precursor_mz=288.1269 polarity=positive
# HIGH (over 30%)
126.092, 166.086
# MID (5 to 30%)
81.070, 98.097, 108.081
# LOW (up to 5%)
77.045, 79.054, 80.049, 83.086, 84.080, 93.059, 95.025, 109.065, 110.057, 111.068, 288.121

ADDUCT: [M+H-NH3]+
NEUTRAL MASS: 304.1457
FORMULA: C13H24N2O4S
FRAGMENTS: 166.086 C9H12NO2+; 126.092 C7H12NO+; 108.081 C7H10N+
SMILES: CC(C)CS(=O)(=O)CC(=O)N1CC(C(N)=O)CCC1C
INSTRUMENT: Bruker timsTOF Pro 2
COLLISION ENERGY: 20/40/60 eV combined
CCS: 161.6
